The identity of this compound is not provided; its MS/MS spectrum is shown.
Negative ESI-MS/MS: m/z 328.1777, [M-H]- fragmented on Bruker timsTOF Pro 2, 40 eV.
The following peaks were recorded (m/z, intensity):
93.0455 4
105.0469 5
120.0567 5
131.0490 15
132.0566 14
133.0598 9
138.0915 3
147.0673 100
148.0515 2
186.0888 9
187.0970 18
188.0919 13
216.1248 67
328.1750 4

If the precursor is [M-H]-, then M = 328.1777 + 1.0073 = 329.1850 Da.
Within 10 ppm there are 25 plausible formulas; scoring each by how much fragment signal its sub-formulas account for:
C17H23N5O2 -0.6 ppm, 100%
C15H28N3O3P -5.6 ppm, 95%
C15H22F3N5 +6.8 ppm, 97%
Highest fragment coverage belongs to C17H23N5O2, which deviates by -0.6 ppm and has RDBE 9.
Candidate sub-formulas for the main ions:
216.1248 C11H14N5-, loss of C6H8O2
188.0919 C9H10N5-, loss of C8H12O2
187.0970 C10H11N4-, loss of C7H11NO2
147.0673 C7H7N4-, loss of C10H15NO2
132.0566 C7H6N3-, loss of C10H16N2O2
120.0567 C6H6N3-, loss of C11H16N2O2
105.0469 C6H5N2-, loss of C11H17N3O2
Assigned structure Cc1cn2nc(NC3CCN(C(=O)C4CCCOC4)C3)ccc2n1; molecular formula C17H23N5O2.
